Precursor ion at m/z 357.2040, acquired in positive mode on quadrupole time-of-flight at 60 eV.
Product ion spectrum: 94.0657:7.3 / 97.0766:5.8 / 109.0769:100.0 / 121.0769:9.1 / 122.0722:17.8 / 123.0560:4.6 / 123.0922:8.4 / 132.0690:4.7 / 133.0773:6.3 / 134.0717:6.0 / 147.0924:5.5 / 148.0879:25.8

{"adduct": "[M+H]+", "fragments": "148.0879 C8H10N3+, 134.0717 C7H8N3+, 133.0773 C8H9N2+, 123.0922 C7H11N2+, 122.0722 C6H8N3+, 121.0769 C7H9N2+, 109.0769 C6H9N2+, 94.0657 C6H8N+", "formula": "C18H24N6O2", "groups": "secondary amine; pyrazole", "smiles": "Cc1c(-c2cc(CNC3CCOC3c3cnn(C)c3C)on2)cnn1C"}
